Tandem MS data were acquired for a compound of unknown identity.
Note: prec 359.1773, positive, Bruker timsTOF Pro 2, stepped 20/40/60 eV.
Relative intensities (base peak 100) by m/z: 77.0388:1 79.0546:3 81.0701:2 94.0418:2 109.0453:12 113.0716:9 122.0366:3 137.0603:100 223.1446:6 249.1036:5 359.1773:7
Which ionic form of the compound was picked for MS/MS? [M+H]+
Elemental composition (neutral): C20H23FN2O3
Annotated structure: CCc1cc(C)c(C(=O)N2CCN(C(=O)Cc3ccccc3F)CC2)o1
